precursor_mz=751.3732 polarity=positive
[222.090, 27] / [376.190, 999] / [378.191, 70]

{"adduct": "[2M+H]+", "formula": "C16H29N3O5S", "precursor_ion": "C32H59N6O10S2+", "fragments": "376.190 C16H30N3O5S+", "rdbe": "4", "groups": "sulfonamide; urea; pyrrolidine", "smiles": "CCNS(=O)(=O)C1CCN(C(=O)NC2CCOC3(CCOCC3)C2)C1", "instrument": "Bruker timsTOF Pro 2", "collision_energy": "20 eV", "ccs": "271.1"}
